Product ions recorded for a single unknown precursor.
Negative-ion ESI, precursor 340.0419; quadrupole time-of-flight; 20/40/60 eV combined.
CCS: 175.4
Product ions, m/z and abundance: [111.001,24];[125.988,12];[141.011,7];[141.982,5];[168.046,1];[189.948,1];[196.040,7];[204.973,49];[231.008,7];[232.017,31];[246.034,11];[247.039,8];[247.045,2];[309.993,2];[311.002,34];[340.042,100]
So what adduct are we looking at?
[M-H]-
Neutral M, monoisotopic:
341.0489
State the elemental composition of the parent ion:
C15H15ClNO4S-
Main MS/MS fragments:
311.002 C13H10ClNO4S-, 204.973 C7H6ClO3S-, 141.011 C7H6ClO-, 111.001 C6H4Cl-
Interpret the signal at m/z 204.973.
C7H6ClO3S-
Q: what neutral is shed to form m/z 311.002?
C2H5
Which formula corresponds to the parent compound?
C15H16ClNO4S
What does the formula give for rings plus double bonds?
8
Functional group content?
methoxy; aniline nitrogen; sulfonamide; benzene ring; aryl chloride
What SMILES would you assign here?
CCOc1ccccc1NS(=O)(=O)c1ccc(Cl)c(OC)c1
